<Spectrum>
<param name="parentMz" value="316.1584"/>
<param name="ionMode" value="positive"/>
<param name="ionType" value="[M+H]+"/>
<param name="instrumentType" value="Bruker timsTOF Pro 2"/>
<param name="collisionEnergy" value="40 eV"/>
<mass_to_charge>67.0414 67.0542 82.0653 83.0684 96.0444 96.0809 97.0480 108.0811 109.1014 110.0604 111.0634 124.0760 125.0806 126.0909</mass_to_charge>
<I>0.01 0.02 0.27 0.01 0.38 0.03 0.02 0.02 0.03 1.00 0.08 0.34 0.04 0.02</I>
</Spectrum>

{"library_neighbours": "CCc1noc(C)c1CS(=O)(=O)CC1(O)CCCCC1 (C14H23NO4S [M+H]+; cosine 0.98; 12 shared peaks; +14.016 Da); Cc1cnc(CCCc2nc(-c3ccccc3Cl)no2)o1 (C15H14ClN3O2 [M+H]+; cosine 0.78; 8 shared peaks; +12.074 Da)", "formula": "C15H25NO4S", "fragments": "124.0760 C7H10NO+, 110.0604 C6H8NO+, 109.1014 C8H13+, 96.0809 C6H10N+, 96.0444 C5H6NO+, 82.0653 C5H8N+", "smiles": "CCc1noc(C)c1CS(=O)(=O)CC1(O)CCC(C)CC1", "name": "1-{[(3-ethyl-5-methyl-1,2-oxazol-4-yl)methanesulfonyl]methyl}-4-methylcyclohexan-1-ol"}
